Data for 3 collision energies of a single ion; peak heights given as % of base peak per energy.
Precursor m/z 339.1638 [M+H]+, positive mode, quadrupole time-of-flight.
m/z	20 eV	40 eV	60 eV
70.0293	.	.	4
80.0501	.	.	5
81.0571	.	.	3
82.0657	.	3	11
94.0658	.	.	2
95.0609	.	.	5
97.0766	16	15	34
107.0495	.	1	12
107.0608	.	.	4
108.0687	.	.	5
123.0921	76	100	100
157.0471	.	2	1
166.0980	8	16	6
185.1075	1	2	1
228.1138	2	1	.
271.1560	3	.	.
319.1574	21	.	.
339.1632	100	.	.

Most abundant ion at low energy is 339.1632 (C16H21F2N4O2+); at high energy it is 123.0921 (C7H11N2+).
- Write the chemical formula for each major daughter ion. 319.1574 C16H20FN4O2+; 166.0980 C8H12N3O+; 123.0921 C7H11N2+; 107.0495 C7H7O+; 97.0766 C5H9N2+
- What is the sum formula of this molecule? C16H20F2N4O2
- Connectivity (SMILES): Cc1nn(C)cc1C(C)NC(=O)NCc1ccc(OC(F)F)cc1
